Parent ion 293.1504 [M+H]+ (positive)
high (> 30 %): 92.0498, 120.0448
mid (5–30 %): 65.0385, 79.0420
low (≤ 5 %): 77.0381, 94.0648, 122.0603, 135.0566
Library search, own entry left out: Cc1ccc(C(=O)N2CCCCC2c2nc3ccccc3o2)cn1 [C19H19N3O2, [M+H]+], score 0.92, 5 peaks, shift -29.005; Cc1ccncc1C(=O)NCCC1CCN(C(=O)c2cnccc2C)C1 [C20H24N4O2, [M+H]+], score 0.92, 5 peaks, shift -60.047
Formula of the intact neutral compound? C15H20N2O4
Peak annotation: 120.0448 C7H6NO+, 94.0648 C6H8N+, 92.0498 C6H6N+, 79.0420 C5H5N+, 65.0385 C5H5+
Propose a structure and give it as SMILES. Cc1ccncc1C(=O)NCC(C(=O)O)C1CCOCC1
Library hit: 3-[(4-methylpyridin-3-yl)formamido]-2-(oxan-4-yl)propanoic acid
MS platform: Bruker timsTOF Pro 2
Energy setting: 60 eV
CCS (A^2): 174.0
